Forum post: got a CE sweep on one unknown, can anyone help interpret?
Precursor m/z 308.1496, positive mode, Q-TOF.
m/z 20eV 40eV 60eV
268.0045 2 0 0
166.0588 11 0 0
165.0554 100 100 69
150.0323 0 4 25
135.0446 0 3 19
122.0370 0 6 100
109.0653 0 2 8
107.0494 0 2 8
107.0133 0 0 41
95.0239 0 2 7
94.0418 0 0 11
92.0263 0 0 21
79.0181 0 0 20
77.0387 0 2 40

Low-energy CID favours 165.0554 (C9H9O3+), whereas high-energy CID favours 122.0370 (C7H6O2+).
Question: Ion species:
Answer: [M+H]+
Question: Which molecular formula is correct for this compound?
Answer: C16H21NO5
Question: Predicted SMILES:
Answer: COc1ccc(C(=O)NC2(C(=O)O)CCCCC2)c(OC)c1
